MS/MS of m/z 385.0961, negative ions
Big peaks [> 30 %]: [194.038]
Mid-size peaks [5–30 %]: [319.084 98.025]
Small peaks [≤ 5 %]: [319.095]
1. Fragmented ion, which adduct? [M+HCOO]-
2. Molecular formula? C16H18ClFN2O3
3. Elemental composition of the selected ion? C17H19ClFN2O5-
4. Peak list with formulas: 319.084 C16H16ClN2O3-, 194.038 C10H9ClNO-, 98.025 C4H4NO2-
5. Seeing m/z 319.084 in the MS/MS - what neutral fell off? CH3FO2
6. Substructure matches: amide; imide; benzene ring; aryl fluoride; aryl chloride
7. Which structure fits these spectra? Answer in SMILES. C(C)(C)(C(=O)NCCN1C(=O)CCC1=O)c1ccc(Cl)cc1F
8. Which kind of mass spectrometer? Bruker timsTOF Pro 2
9. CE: 40 eV
10. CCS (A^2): 181.3
